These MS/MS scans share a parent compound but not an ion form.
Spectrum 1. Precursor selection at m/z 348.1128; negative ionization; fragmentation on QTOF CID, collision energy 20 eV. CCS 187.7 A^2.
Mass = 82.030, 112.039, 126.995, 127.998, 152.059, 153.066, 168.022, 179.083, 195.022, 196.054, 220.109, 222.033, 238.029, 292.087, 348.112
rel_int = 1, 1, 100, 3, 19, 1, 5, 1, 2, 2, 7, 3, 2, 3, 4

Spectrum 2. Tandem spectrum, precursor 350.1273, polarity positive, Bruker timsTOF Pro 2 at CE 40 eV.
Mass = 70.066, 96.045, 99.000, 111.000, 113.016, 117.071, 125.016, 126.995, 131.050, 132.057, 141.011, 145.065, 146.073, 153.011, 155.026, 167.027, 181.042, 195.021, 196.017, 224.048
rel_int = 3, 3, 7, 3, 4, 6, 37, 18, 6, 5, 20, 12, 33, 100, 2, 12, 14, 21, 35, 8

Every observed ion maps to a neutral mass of 349.1201 from 348.1128 as [M-H]-, 349.1200 from 350.1273 as [M+H]+.
Molecular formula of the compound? C17H20ClN3O3. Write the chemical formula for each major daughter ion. from the [M+H]+ precursor, 196.017 C9H7ClNO2+; 195.021 C10H8ClO2+; 153.011 C8H6ClO+; 141.011 C7H6ClO+; 125.016 C7H6Cl+. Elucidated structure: CCc1onc(C)c1NC(=O)N1CCC(Oc2ccccc2Cl)C1.
